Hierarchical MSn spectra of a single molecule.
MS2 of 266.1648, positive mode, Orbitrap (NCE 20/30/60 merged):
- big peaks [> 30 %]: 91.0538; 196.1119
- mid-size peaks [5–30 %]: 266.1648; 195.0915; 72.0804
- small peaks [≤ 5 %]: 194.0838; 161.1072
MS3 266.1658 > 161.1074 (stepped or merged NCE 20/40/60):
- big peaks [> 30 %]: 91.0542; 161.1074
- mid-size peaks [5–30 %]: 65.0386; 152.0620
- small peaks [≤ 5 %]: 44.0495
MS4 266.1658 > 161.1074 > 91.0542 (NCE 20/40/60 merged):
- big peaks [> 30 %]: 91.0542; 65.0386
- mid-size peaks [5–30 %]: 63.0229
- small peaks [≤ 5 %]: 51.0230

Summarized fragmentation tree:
C17H20N3+ -(C7H7N)-> C10H13N2+ -(C3H6N2)-> C7H7+
Adduct: [M+H]+
Formula: C17H19N3
Name: antazoline
Smiles: c1ccc(CN(CC2=NCCN2)c2ccccc2)cc1
